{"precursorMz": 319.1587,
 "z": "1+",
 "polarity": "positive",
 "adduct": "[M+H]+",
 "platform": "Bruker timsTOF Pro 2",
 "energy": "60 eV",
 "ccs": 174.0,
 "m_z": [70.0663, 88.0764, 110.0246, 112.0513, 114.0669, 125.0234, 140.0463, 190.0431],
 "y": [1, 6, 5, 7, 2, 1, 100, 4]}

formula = C13H20F2N4O3
smiles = CC1CCN(C(=O)Nc2cc(OC(F)F)n(C)n2)CC(C)O1
